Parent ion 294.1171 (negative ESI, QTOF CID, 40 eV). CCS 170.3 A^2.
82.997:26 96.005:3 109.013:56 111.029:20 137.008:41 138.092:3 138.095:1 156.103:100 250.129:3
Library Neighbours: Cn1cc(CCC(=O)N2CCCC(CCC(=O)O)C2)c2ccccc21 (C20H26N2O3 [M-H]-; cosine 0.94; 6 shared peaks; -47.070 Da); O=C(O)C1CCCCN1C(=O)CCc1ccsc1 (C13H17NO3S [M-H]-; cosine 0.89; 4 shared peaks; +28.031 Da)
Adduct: [M-H]-
Neutral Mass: 295.1242
Formula: C15H21NO3S
Fragments: 156.103 C8H14NO2-; 137.008 C7H5OS-; 109.013 C6H5S-
Rdbe: 6
Smiles: C(CC(=O)O)C1CCCN(C(=O)CCc2ccsc2)C1
